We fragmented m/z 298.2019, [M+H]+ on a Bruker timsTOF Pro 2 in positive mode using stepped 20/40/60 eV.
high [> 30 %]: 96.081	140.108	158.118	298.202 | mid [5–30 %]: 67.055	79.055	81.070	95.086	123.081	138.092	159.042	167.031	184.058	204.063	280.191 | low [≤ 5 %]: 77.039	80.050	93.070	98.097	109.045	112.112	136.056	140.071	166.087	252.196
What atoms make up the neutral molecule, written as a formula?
C16H27NO4
Title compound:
3-[1-(2-cyclohexyl-2-hydroxyacetyl)piperidin-3-yl]propanoic acid
Predicted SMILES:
O=C(O)CCC1CCCN(C(=O)C(O)C2CCCCC2)C1
